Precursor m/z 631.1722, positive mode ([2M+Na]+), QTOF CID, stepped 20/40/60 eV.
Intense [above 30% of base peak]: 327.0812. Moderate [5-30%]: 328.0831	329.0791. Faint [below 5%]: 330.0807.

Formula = C12H20N2O3S2
Precursor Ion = C24H40N4NaO6S4+
